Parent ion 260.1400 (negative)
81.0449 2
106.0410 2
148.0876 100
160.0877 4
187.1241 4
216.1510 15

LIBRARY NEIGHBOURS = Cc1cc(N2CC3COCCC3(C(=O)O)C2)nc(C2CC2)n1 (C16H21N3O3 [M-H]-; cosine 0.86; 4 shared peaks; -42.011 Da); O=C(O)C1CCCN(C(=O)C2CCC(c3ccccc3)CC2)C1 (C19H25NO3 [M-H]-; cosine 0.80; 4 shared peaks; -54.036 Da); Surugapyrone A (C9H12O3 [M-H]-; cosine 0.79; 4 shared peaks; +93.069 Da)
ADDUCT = [M-H]-
CANDIDATE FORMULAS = C9H20ClN7 (+1.6 ppm), C14H19N3O2 (-1.7 ppm), C7H16FN9O (+4.2 ppm), C7H19N9S (-4.4 ppm), C10H15N9 (+8.6 ppm); 10 CHNOPSFCl formulas within 10 ppm
FORMULA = C14H19N3O2
PRECURSOR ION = C14H18N3O2-
SMILES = Cc1cc(N2CCC(C)(C(=O)O)C2)nc(C2CC2)n1
INSTRUMENT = Bruker timsTOF Pro 2
COLLISION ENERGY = 40 eV
CCS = 185.3
